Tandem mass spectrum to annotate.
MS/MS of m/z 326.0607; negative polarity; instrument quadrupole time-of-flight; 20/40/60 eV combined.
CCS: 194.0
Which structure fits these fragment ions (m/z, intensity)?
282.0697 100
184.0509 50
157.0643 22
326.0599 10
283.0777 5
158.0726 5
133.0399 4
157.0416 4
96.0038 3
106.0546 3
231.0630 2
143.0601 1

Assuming [M-H]-, what neutral mass results? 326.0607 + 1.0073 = 327.0680 Da.
Searched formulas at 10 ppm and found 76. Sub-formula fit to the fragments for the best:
C16H13N3O3S +0.7 ppm, 97%
C13H14FN3O4S -2.8 ppm, 97%
C11H8F3N7O2 -3.6 ppm, 97%
C10H14N7O2PS +3.8 ppm, 97%
C13H11F2N3O5 +4.0 ppm, 97%
Fragment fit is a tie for C16H13N3O3S and C11H8F3N7O2. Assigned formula C16H13N3O3S (+0.7 ppm, RDBE 12).
Observed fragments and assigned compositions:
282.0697 C15H12N3OS-, loss of carbon dioxide (CO2)
184.0509 C10H6N3O-, loss of C6H6O2S
158.0726 C9H8N3-, loss of C7H4O3S
157.0416 C9H5N2O-, loss of C7H7NO2S
Matched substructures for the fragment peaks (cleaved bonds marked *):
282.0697 *c1ccn(-c2ccc(NC(=O)Cc3cccs3)cc2)n1
158.0726 *Nc1ccc(-n2ccc(*)n2)cc1
ID: O=C(Cc1cccs1)Nc1ccc(-n2ccc(C(=O)O)n2)cc1  FORMULA: C16H13N3O3S
